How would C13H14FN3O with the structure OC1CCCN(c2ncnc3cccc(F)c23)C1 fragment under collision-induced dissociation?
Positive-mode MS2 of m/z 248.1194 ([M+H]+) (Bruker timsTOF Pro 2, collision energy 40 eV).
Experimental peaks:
[131.0603, 0.053] <C8H7N2+>
[147.0358, 0.158] <C8H4FN2+>
[148.0444, 0.088] <C8H5FN2+>
[149.0520, 0.576] <C8H6FN2+>
[158.0716, 0.138] <C9H8N3+>
[164.0621, 1.000] <C8H7FN3+>
[170.0708, 0.053] <C10H8N3+>
[175.0652, 0.062]
[176.0618, 0.316] <C9H7FN3+>
[179.0620, 0.119]
[184.0863, 0.058] <C11H10N3+>
[188.0631, 0.058] <C10H7FN3+>
[189.0466, 0.079] <C10H6FN2O+>
[202.0786, 0.200] <C11H9FN3+>
[230.1116, 0.056] <C13H13FN3+>
[248.1202, 0.803] <C13H15FN3O+>
